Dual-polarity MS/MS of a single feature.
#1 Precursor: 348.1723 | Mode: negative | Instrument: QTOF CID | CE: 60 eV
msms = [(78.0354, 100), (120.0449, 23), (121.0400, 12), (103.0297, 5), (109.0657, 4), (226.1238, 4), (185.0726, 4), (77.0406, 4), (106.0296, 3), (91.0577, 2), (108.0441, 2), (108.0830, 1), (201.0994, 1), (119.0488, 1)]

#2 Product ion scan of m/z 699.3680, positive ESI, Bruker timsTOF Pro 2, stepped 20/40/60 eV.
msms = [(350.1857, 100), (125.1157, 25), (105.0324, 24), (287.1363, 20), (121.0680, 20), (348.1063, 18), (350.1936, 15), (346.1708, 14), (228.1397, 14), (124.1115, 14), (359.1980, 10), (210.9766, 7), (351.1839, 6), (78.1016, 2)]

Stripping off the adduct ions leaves 349.1796 from 348.1723 as [M-H]-, 349.1804 from 699.3680 as [2M+H]+.
Q: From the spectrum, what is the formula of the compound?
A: C21H23N3O2
Q: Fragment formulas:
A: from the [2M+H]+ precursor, 350.1857 C21H24N3O2+, 228.1397 C15H18NO+, 124.1115 C8H14N+, 105.0324 C7H5O+
Q: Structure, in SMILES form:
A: O=C(NC12CCCC1N(C(=O)c1ccccc1)CCC2)c1cccnc1
